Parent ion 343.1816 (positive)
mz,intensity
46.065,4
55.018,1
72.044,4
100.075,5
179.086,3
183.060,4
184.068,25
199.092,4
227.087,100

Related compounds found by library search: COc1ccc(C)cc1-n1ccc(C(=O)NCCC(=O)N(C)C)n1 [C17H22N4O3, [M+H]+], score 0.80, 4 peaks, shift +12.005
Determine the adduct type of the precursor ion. [M+H]+
Possible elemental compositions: C20H23FN2O2 (-0.1 ppm), C14H31ClN2O3S (-0.2 ppm), C13H20F2N8O (+4.4 ppm), C18H28FO3P (-4.9 ppm); 23 CHNOPSFCl formulas within 5 ppm
Neutral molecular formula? C20H23FN2O2
Annotated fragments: 227.087 C15H12FO+; 184.068 C13H9F+; 100.075 C5H10NO+
Annotated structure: Cc1ccc(-c2ccc(C(=O)NCCC(=O)N(C)C)c(F)c2)cc1C
Instrument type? Orbitrap ID-X
Which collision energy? NCE 60%
